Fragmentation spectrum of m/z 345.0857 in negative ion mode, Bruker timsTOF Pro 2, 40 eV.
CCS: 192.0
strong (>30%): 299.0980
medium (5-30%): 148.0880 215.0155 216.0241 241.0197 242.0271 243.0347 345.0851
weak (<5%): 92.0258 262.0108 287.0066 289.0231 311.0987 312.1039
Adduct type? [M-H]-
What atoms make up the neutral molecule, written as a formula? C16H18N4OS2
Suggested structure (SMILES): CC(C)(C)n1cc(-c2nc3sc4c(c3c(=O)[nH]2)CCSC4)cn1
Known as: 5-(1-tert-butyl-1H-pyrazol-4-yl)-8,11-dithia-4,6-diazatricyclo[7.4.0.0,2,7]trideca-1(9),2(7),5-trien-3-one
